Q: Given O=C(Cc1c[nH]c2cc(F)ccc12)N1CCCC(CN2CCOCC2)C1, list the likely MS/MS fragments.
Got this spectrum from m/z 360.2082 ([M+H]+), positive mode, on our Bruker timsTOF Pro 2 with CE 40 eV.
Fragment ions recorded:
Dominant (above 30% of base peak): 98.0971 [C6H12N+] 148.0569 [C9H7FN+] 176.0516 [C10H7FNO+]
Intermediate (5-30%): 100.0763 [C5H10NO+] 162.0729 185.1659 [C10H21N2O+] 273.1408 [C16H18FN2O+] 360.2092 [C20H27FN3O2+]
Minor (below 5%): 112.0765 [C6H10NO+]
CCS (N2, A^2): 176.7
